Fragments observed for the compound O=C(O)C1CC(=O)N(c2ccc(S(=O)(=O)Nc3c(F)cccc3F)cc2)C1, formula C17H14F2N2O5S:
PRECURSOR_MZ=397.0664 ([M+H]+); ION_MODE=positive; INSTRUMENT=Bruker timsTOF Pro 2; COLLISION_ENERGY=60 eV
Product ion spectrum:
77.039[13.6] C6H5+;78.033[3.4];79.054[4.7] C6H7+;103.055[2.8];104.050[12.3] C7H6N+;105.058[40.7] C7H7N+;106.065[100.0] C7H8N+;115.056[2.7];117.058[11.4] C8H7N+;120.044[9.2] C7H6NO+;128.031[6.9] C6H4F2N+;129.039[9.8];130.066[10.0];132.044[2.8] C8H6NO+;132.081[6.2] C9H10N+;158.061[8.6];160.075[3.3] C10H10NO+;204.066[6.7];205.072[10.8]
Ion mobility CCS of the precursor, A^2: 191.7
